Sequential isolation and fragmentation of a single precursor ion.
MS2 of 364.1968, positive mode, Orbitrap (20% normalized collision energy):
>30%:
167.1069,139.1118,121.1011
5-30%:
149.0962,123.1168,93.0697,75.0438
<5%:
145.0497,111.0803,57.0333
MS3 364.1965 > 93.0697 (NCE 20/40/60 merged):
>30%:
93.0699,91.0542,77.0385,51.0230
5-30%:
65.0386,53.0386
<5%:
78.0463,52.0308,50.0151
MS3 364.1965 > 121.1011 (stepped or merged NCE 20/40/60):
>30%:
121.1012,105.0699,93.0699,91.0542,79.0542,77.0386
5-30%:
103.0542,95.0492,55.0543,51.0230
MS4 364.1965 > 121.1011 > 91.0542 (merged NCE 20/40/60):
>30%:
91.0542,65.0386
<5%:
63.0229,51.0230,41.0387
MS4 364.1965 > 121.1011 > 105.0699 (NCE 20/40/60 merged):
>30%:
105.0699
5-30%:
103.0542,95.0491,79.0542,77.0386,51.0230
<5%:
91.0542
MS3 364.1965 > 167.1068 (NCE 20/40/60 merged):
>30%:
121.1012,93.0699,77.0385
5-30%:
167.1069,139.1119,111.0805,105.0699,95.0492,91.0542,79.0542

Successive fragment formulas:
C16H30NO8+ -(C9H21NO8)-> C7H9+
C16H30NO8+ -(C7H17NO8)-> C9H13+ -(C2H6)-> C7H7+
C16H30NO8+ -(C7H17NO8)-> C9H13+ -(CH4)-> C8H9+
C16H30NO8+ -(C6H15NO6)-> C10H15O2+
1. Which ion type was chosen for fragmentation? [M+NH4]+
2. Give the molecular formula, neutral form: C16H26O8
3. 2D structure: CC(=CCO)CCC=C(C)C(=O)OC1OC(CO)C(O)C(O)C1O
4. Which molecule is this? [(2S,3R,4S,5S,6R)-3,4,5-trihydroxy-6-(hydroxymethyl)oxan-2-yl] (2E,6E)-8-hydroxy-2,6-dimethylocta-2,6-dienoate
5. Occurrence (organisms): Radermachera sinica, Penstemon virens
